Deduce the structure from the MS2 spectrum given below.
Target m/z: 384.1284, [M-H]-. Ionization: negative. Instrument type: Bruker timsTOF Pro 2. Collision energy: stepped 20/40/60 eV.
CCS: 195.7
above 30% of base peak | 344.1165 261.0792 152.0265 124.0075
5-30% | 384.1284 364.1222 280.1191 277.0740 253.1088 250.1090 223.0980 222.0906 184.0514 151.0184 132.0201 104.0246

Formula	C16H18F3N5O3
Smiles	O=C(NC1(c2nc(C3CC3)no2)CCOCC1)c1ccnn1CC(F)(F)F
